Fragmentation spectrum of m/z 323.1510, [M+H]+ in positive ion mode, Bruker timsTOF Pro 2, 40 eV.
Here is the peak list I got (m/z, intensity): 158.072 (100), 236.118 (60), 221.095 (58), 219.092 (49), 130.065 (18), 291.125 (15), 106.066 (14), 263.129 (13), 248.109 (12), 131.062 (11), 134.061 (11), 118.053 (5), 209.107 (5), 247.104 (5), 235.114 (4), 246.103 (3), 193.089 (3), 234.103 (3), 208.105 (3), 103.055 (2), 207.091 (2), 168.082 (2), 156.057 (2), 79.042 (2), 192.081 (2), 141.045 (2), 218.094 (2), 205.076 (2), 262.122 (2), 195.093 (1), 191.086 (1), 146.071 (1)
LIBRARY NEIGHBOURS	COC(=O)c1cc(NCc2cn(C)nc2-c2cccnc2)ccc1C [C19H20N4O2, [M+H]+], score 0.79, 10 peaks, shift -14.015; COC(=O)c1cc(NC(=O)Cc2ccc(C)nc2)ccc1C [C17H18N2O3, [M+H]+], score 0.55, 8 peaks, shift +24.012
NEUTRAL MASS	322.1430
FORMULA	C18H18N4O2
PRECURSOR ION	C18H19N4O2+
FRAGMENTS	291.125 C17H15N4O+, 263.129 C16H15N4+, 158.072 C9H8N3+, 130.065 C9H8N+, 106.066 C7H8N+
NEUTRAL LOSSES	CH4O (methanol) to 291.125
SMILES	O(C)C(=O)c1cc(NCc2c[nH]nc2-c2cccnc2)ccc1C
